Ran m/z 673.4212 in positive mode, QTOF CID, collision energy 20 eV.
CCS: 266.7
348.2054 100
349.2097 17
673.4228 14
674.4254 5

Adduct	[2M+Na]+
Neutral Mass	325.2154
Formula	C20H27N3O
Fragments	348.2054 C20H27N3NaO+
